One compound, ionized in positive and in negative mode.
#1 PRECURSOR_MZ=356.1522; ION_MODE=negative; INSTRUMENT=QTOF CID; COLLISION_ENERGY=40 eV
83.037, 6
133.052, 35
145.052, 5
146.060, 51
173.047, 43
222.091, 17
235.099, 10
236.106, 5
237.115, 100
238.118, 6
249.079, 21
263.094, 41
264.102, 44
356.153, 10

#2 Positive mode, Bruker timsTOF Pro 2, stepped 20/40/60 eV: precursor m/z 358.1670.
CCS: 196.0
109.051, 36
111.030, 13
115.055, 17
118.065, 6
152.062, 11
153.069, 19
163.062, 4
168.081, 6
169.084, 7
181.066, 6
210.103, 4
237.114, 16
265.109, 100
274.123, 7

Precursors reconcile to 357.1595 from 356.1522 as [M-H]-, 357.1597 from 358.1670 as [M+H]+.
Q: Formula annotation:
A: C21H19N5O
Q: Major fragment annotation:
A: from the [M-H]- precursor, 264.102 C15H12N4O-, 263.094 C15H11N4O-, 237.115 C14H13N4-, 146.060 C9H8NO-, 133.052 C6H5N4-
Q: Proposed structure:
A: n12ncnc1NC(C)=C(C(=O)Nc1ccccc1)C2C=Cc1ccccc1
